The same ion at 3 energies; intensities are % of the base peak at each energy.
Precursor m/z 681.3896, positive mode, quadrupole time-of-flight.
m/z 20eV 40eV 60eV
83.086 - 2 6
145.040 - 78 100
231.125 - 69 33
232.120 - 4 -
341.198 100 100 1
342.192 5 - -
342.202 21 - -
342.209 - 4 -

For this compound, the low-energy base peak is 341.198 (C19H25N4O2+) and the high-energy base peak is 145.040 (C8H5N2O+).
ADDUCT	[2M+H]+
FORMULA	C19H24N4O2
SMILES	O=C(c1ccc2[nH]cnc2c1)N1CCN(C(=O)C2CCCCC2)CC1
